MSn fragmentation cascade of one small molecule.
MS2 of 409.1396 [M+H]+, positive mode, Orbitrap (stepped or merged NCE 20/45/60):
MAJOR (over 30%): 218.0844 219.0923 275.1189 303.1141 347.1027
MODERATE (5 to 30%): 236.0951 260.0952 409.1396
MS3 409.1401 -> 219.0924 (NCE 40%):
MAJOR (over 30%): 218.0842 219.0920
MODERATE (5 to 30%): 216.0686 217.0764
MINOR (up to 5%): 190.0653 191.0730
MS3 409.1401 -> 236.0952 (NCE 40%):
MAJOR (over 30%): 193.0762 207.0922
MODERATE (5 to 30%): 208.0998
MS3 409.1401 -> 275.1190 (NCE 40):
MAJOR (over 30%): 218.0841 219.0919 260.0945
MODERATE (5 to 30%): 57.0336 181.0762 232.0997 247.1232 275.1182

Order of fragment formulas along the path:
C22H21N2O6+ -(C7H10O6)-> C15H11N2+
C22H21N2O6+ -(C7H9O5)-> C15H12N2O+
C22H21N2O6+ -(C4H6O5)-> C18H15N2O+
1. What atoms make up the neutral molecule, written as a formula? C22H20N2O6
2. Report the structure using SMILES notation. CCC1(O)C(=O)OCc2c1cc1n(c2=O)C(OCCO)c2cc3ccccc3nc2-1
